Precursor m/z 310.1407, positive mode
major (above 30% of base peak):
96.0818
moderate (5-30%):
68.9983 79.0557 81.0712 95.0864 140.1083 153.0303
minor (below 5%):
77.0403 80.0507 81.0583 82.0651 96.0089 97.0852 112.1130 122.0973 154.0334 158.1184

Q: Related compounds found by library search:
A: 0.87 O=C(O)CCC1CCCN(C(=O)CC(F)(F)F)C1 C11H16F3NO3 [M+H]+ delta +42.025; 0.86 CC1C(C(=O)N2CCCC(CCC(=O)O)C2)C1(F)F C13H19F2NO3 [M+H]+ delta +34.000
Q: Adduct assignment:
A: [M+H]+
Q: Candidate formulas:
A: C14H19N3O5 (+3.1 ppm), C12H21F2N3O2S (+3.8 ppm), C17H24ClNS (+5.3 ppm), C9H20ClN7O3 (+5.8 ppm), C13H20N5O2P (-6.6 ppm); 32 CHNOPSFCl formulas within 10 ppm
Q: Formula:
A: C14H19N3O5
Q: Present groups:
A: carboxylic acid, amide, piperidine, pyrimidine
Q: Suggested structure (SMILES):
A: Cn1c(=O)[nH]cc(C(=O)N2CCCC(CCC(=O)O)C2)c1=O
Q: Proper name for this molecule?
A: 3-[1-(3-methyl-2,4-dioxo-1,2,3,4-tetrahydropyrimidine-5-carbonyl)piperidin-3-yl]propanoic acid
Q: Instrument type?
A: Bruker timsTOF Pro 2
Q: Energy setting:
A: 60 eV
Q: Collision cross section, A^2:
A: 166.6
